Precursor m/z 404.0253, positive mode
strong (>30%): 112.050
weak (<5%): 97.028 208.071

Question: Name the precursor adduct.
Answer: [M+H]+
Question: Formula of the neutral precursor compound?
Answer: C9H15N3O11P2
Question: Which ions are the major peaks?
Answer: 112.050 C4H6N3O+; 97.028 C5H5O2+
Question: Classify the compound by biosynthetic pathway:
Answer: Carbohydrates; Nucleosides
Question: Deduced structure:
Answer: C1(COP(=O)(O)OP(=O)(O)O)OC(n2ccc(N)nc2=O)C(O)C1O
Question: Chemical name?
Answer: Cytidine 5'-diphosphate
Question: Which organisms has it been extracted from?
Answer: Homo sapiens
Question: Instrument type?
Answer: Orbitrap ID-X
Question: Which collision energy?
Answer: 20% (normalized)
